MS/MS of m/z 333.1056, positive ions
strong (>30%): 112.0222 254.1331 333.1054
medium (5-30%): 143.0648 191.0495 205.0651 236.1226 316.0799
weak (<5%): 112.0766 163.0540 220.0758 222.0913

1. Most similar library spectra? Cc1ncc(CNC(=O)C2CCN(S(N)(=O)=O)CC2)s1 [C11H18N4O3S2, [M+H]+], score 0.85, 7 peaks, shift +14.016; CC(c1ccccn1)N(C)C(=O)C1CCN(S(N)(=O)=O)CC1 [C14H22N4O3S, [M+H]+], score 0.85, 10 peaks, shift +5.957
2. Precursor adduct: [M+H]+
3. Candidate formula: C12H20N4O3S2
4. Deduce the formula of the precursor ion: C12H21N4O3S2+
5. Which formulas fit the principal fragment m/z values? 316.0799 C12H18N3O3S2+; 254.1331 C12H20N3OS+; 236.1226 C12H18N3S+; 222.0913 C7H16N3O3S+; 205.0651 C7H13N2O3S+; 191.0495 C6H11N2O3S+; 143.0648 C6H11N2S+; 112.0222 C5H6NS+
6. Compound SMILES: Cc1ncsc1CN(C)C(=O)C1CCN(S(N)(=O)=O)CC1
7. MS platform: Bruker timsTOF Pro 2
8. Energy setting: 20 eV
9. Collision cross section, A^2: 161.7
